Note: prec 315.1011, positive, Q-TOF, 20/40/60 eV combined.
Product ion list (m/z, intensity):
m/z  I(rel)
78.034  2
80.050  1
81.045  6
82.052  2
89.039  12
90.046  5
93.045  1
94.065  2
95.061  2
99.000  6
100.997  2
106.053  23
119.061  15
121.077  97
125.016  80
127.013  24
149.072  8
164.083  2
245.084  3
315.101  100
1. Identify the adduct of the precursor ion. [M+H]+
2. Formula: C16H15ClN4O
3. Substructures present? benzene ring, imidazole, aryl chloride
4. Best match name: 3-[(2-chlorophenyl)methyl]-5-{5H,6H,7H,8H-imidazo[1,2-a]pyridin-7-yl}-1,2,4-oxadiazole
5. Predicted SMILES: Clc1ccccc1Cc1noc(C2CCn3ccnc3C2)n1
